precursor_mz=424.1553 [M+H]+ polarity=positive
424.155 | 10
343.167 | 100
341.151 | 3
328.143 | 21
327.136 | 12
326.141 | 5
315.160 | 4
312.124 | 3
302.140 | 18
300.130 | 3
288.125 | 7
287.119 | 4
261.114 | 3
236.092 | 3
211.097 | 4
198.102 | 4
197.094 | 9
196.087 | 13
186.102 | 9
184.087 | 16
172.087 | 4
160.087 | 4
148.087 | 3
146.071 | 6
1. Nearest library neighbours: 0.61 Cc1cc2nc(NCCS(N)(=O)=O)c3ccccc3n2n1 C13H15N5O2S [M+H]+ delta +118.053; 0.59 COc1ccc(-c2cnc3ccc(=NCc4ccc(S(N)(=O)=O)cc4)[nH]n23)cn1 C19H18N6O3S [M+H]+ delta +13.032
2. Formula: C20H21N7O2S
3. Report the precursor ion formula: C20H22N7O2S+
4. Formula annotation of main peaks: 343.167 C20H19N6+; 328.143 C19H16N6+; 327.136 C19H15N6+; 196.087 C12H10N3+; 184.087 C11H10N3+
5. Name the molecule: VEGFR-2-IN-6
6. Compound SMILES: Cc1ccc(Nc2nccc(N(C)c3ccc4c(C)[nH]nc4c3)n2)cc1S(N)(=O)=O
7. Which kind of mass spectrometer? Orbitrap ID-X
8. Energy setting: 45% (normalized)
